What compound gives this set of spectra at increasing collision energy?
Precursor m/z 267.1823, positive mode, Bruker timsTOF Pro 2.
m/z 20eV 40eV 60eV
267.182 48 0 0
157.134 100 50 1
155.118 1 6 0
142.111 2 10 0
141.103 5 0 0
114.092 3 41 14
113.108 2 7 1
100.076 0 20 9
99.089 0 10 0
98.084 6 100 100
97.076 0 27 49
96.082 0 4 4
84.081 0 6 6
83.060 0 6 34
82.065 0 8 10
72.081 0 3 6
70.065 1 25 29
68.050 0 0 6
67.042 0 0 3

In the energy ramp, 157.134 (C8H17N2O+) starts as the base peak and 98.084 (C5H10N2+) ends as it.
Adduct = [M+H]+
Formula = C13H22N4O2
Smiles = CC(O)CN1CCN(Cc2noc(C3CC3)n2)CC1
